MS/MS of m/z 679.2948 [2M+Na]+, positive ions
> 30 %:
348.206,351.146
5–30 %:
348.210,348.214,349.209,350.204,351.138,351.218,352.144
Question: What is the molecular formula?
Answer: C17H20N4O3
Question: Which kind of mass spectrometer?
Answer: Bruker timsTOF Pro 2
Question: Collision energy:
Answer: 20 eV
Question: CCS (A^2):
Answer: 264.7
